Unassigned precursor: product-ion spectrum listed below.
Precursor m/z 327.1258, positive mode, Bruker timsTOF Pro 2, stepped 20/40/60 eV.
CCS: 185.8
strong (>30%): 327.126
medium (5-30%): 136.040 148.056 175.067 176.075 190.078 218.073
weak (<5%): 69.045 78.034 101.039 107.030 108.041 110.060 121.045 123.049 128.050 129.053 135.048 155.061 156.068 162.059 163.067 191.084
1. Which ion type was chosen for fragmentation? [M+H]+
2. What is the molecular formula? C17H15FN4O2
3. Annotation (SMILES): Cn1cccc(C(=O)NCc2ccc(-n3ccnc3)c(F)c2)c1=O
4. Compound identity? N-{[3-fluoro-4-(1H-imidazol-1-yl)phenyl]methyl}-1-methyl-2-oxo-1,2-dihydropyridine-3-carboxamide
